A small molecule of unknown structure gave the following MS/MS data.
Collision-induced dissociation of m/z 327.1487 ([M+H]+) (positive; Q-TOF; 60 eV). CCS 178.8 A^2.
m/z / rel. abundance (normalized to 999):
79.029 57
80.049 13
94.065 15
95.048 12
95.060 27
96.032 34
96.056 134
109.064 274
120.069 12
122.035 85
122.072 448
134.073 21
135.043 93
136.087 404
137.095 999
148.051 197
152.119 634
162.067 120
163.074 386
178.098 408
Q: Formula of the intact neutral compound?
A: C14H22N4O3S
Q: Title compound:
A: 1-(6-tert-butylpyridazin-3-yl)-3-(3-methyl-1,1-dioxo-1lambda6-thiolan-3-yl)urea
Q: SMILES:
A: CC1(NC(=O)Nc2ccc(C(C)(C)C)nn2)CCS(=O)(=O)C1
